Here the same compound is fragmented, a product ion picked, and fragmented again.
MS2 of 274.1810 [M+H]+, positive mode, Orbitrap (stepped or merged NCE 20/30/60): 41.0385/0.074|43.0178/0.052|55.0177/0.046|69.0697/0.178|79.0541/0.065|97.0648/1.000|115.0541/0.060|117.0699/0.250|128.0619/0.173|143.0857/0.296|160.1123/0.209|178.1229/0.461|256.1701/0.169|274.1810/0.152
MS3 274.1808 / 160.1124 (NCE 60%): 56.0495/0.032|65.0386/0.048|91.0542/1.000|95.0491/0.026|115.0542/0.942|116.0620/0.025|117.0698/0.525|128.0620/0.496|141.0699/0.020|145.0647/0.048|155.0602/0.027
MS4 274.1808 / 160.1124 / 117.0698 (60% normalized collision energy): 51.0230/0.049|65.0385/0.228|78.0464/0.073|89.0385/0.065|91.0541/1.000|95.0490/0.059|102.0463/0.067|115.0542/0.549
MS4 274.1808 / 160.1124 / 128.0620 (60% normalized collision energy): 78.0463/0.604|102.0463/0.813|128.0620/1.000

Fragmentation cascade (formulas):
C17H24NO2+, minus C6H10O2 gives C11H14N+, minus C2H5N gives C9H9+
C17H24NO2+, minus C6H10O2 gives C11H14N+, minus CH6N gives C10H8+
Formula: C17H23NO2
Smiles: CC1(C)CC1C(=O)NCC1CCC(c2ccccc2)O1
